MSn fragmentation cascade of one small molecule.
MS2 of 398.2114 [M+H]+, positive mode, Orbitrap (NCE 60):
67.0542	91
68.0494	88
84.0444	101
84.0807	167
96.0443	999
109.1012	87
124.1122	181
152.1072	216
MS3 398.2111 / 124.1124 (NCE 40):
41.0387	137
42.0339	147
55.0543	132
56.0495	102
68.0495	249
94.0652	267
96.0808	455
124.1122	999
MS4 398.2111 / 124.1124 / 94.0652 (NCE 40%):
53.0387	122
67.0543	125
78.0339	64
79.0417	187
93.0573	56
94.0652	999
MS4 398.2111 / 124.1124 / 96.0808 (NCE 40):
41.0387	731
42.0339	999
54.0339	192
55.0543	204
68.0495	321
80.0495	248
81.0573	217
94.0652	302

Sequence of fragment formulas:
C19H32N3O4S+, minus C11H18N2O4S gives C8H14N+, minus C2H6 gives C6H8N+
C19H32N3O4S+, minus C11H18N2O4S gives C8H14N+, minus C2H4 gives C6H10N+
formula	C19H31N3O4S
smiles	CC(C)C1C(=O)N(S(C)(=O)=O)C2CCN(C(=O)C=CCN3CCCCC3)C12
